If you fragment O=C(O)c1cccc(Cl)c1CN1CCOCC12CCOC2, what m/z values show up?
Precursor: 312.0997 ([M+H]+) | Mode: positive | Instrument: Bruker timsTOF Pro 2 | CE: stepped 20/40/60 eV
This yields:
strong (>30%): 169.006 [C8H6ClO2+] 312.100 [C15H19ClNO4+]
medium (5-30%): 77.039 [C6H5+] 83.049 [C5H7O+] 194.038 [C10H9ClNO+]
weak (<5%): 89.039 [C7H5+] 113.016 [C6H6Cl+] 125.016 [C7H6Cl+] 166.990 [C8H4ClO2+] 212.048 [C10H11ClNO2+]
Ion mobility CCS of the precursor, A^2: 163.2
